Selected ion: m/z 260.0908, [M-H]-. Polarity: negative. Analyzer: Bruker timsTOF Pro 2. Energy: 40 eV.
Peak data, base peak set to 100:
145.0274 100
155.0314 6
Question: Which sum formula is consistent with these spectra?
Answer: C12H14F3NO2
Question: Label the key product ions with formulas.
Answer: 155.0314 C8H5F2O-; 145.0274 C7H4F3-
Question: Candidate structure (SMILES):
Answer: CC(C)(O)CNC(=O)c1ccc(C(F)(F)F)cc1
